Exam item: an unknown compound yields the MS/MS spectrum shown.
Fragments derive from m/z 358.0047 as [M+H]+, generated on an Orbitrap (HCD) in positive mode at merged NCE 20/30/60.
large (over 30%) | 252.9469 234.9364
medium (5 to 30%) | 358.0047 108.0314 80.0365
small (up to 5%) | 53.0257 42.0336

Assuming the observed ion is [M+H]+, M is 358.0047 - 1.0073 = 356.9974 Da.
Allowing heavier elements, C12H12IN3O2 fits at 0.0 ppm (RDBE 8).
Diagnostic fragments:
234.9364 C5H4IN2O+, loss of C7H9NO
108.0314 C5H4N2O+, loss of C7H9INO
80.0365 C4H4N2+, loss of C8H9INO2
Fragment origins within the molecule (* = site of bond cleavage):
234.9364 *C(=O)c1nn(C)cc1I
108.0314 *C(=O)c1nn(C)cc1*
80.0365 *c1cn(C)nc1*
Pretty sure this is 4-iodo-N-(3-methoxyphenyl)-1-methyl-1H-pyrazole-3-carboxamide, C12H12IN3O2, SMILES COc1cccc(NC(=O)c2nn(C)cc2I)c1.
